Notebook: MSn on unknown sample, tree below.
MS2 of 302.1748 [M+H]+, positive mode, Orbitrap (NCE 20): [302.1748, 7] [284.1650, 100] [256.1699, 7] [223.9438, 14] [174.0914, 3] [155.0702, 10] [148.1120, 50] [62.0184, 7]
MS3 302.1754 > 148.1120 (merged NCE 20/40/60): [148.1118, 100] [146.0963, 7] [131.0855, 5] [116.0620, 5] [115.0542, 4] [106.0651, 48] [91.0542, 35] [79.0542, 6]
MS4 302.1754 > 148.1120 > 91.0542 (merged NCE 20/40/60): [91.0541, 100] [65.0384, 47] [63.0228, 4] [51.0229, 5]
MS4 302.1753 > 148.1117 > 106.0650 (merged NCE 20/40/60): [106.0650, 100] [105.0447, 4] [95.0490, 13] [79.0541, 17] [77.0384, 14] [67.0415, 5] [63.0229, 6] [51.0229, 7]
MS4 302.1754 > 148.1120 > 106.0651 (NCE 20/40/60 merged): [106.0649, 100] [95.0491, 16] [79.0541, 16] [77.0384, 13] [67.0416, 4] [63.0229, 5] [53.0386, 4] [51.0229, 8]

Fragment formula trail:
C18H24NO3+ -(C8H10O3)-> C10H14N+ -(C3H7N)-> C7H7+
C18H24NO3+ -(C8H10O3)-> C10H14N+ -(C3H6)-> C7H8N+
C18H24NO3+ -(C8H10O3)-> C10H14N+ -(C3H6)-> C7H8N+
Q: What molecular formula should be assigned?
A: C18H23NO3
Q: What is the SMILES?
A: O=C(O)C1CCCCC1C(=O)Nc1cccc2c1CCCC2
Q: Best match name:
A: 2-(5,6,7,8-tetrahydronaphthalen-1-ylcarbamoyl)cyclohexanecarboxylic acid
